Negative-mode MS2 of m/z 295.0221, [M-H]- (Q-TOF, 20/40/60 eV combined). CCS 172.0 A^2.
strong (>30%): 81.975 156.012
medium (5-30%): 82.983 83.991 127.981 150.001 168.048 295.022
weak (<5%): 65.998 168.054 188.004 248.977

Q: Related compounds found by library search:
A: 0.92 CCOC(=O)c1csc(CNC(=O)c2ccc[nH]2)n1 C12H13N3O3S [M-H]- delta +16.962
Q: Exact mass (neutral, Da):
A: 296.0289
Q: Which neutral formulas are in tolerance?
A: C12H12N2O3S2 (+1.5 ppm), C9H10F2N2O5S (+5.2 ppm), C15H3F3N4 (-5.4 ppm), C10H3F3N6O2 (+8.2 ppm); 73 CHNOPSFCl formulas within 10 ppm
Q: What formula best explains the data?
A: C12H12N2O3S2
Q: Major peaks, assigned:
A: 156.012 C6H6NO2S-; 150.001 C7H4NOS-; 127.981 C4H2NO2S-; 83.991 C3H2NS-; 81.975 C3NS-
Q: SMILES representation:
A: c1sc(CNC(=O)c2ccsc2)nc1C(=O)OCC
Q: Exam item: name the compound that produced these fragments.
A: ethyl 2-{[(thiophen-3-yl)formamido]methyl}-1,3-thiazole-4-carboxylate
